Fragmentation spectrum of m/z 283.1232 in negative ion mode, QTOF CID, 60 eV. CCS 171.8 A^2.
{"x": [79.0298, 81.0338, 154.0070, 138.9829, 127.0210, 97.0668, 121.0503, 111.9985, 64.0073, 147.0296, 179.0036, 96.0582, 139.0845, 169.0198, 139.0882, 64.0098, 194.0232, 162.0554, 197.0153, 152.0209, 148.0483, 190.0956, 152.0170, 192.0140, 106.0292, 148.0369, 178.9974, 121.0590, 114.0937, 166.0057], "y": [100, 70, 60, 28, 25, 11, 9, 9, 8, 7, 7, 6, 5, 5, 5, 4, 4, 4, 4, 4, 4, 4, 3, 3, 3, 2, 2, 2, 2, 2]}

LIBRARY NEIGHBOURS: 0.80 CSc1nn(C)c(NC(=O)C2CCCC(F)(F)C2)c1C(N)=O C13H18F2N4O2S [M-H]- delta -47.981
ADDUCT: [M-H]-
FORMULA: C12H20N4O2S
FRAGMENTS: 190.0956 C10H12N3O-, 154.0070 C5H4N3OS-, 147.0296 C6H3N4O-, 121.0503 C5H5N4-, 81.0338 C5H5O-
NAME: 5-(3,3-dimethylbutanamido)-1-methyl-3-(methylsulfanyl)-1H-pyrazole-4-carboxamide
SMILES: CSc1nn(C)c(NC(=O)CC(C)(C)C)c1C(N)=O
